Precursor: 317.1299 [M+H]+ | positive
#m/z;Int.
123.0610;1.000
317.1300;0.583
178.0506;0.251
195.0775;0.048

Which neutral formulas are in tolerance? C17H17FN2O3 (+1.0 ppm), C14H18F2N2O4 (-2.7 ppm), C17H20ClF3 (+6.5 ppm), C10H22F2N4OS2 (+7.3 ppm), C13H13FN8O (+9.5 ppm); 52 CHNOPSFCl formulas within 10 ppm
Provide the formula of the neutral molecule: C17H17FN2O3
Neutral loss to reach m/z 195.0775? C8H7F
IHD? 10
What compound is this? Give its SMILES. Cc1ccc(CNC(=O)c2ccc(OCC(N)=O)cc2)cc1F
MS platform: Bruker timsTOF Pro 2
Which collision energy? 20 eV
CCS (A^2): 181.5
